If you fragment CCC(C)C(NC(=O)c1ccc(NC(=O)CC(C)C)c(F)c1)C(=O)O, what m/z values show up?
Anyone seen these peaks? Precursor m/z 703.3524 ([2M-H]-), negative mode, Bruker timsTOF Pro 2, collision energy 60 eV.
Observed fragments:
174.0926[75] 194.0987[33] 287.1765[8] 307.1822[100]
Ion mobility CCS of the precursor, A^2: 272.8
